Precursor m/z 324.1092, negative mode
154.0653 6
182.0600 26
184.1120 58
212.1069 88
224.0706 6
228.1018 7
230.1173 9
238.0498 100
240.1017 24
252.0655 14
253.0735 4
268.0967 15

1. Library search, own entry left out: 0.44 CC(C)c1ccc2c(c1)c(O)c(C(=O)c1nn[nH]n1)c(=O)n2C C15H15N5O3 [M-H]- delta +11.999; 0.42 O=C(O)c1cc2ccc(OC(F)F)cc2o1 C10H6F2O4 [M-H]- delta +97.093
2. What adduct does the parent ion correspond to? [M-H]-
3. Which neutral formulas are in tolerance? C11H15F4N5O2 (+0.9 ppm), C16H23NO2S2 (-1.7 ppm), C16H15N5O3 (-3.1 ppm), C10H20ClN5O5 (+3.6 ppm), C8H17ClFN9O2 (-4.0 ppm); 22 CHNOPSFCl formulas within 5 ppm
4. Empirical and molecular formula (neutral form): C16H15N5O3
5. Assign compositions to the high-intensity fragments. 240.1017 C15H14NO2-; 238.0498 C14H8NO3-; 212.1069 C14H14NO-; 184.1120 C13H14N-; 182.0600 C12H8NO-
6. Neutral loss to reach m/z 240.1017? CN4O
7. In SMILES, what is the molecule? CC1n2c(=O)c(C(=O)c3nn[nH]n3)c(O)c3cccc(c32)C1(C)C
8. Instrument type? Orbitrap ID-X
9. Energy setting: NCE 60
